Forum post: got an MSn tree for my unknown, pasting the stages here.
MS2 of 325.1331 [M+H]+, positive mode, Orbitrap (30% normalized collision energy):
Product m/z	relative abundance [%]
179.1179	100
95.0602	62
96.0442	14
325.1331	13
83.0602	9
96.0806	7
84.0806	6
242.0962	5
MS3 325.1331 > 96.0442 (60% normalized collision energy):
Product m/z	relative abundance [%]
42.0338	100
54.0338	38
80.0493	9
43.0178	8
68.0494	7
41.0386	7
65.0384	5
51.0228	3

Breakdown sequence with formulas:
C14H21N4O3S+ -(C9H15N3O2S)-> C5H6NO+
{"formula": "C14H20N4O3S", "smiles": "Cc1cc(CN2CCC(S(=O)(=O)c3nccn3C)CC2)on1"}
